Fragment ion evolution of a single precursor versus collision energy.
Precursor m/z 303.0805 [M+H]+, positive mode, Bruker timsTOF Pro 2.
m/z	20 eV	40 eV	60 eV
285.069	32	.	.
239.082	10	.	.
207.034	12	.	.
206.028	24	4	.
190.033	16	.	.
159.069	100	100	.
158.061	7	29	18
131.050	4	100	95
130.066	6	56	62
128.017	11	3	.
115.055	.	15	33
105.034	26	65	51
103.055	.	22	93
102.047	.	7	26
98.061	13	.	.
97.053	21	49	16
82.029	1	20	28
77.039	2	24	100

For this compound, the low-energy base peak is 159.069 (C10H9NO+) and the high-energy base peak is 77.039 (C6H5+).
{"formula": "C15H14N2O3S", "smiles": "Cc1cc(CS(=O)Cc2cc(-c3ccccc3)on2)no1"}
